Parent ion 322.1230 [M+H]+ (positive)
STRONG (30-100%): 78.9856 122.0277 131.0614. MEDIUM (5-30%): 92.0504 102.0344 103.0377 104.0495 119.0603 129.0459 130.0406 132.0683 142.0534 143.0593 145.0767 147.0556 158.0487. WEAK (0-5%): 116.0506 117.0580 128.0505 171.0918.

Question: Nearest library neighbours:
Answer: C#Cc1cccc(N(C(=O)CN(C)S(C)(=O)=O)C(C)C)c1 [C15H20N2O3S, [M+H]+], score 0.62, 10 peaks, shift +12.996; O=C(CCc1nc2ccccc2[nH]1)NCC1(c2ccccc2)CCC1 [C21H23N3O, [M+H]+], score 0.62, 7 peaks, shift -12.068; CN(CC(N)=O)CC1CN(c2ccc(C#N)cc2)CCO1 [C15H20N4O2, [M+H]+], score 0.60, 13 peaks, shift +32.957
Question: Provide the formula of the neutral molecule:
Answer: C15H19N3O3S
Question: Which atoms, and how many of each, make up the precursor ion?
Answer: C15H20N3O3S+
Question: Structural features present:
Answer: amide; nitrile; sulfonamide; benzene ring
Question: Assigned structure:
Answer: CN(CC(=O)N(c1cccc(C#N)c1)C1CCC1)S(C)(=O)=O
Question: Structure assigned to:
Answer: N-(3-cyanophenyl)-N-cyclobutyl-2-(N-methylmethanesulfonamido)acetamide
Question: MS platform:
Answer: Bruker timsTOF Pro 2
Question: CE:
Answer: 60 eV
Question: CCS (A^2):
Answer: 176.9
